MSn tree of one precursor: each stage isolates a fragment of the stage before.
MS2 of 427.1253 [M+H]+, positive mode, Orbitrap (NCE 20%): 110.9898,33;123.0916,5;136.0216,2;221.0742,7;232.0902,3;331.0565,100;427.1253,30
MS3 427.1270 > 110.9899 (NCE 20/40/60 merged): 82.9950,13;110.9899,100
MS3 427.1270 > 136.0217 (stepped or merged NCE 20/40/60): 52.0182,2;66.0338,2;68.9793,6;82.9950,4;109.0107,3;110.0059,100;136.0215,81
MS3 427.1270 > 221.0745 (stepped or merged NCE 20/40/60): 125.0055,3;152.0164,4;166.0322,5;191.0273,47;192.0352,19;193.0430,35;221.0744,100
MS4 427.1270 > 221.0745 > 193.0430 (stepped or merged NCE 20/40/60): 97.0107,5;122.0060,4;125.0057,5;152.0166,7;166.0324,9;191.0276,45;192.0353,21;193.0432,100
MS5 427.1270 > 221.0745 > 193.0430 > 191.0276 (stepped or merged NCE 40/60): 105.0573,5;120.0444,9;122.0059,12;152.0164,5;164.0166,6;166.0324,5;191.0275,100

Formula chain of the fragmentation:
C21H23N4O2S2+ -(C16H20N4OS)-> C5H3OS+
C21H23N4O2S2+ -(C14H17N3O2S)-> C7H6NS+
C21H23N4O2S2+ -(C10H10N2OS)-> C11H13N2OS+ -(C2H4)-> C9H9N2OS+ -(H2)-> C9H7N2OS+
Which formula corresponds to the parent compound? C21H22N4O2S2. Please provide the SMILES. CCOc1cccc2sc(N(CCn3nc(C)cc3C)C(=O)c3cccs3)nc12.
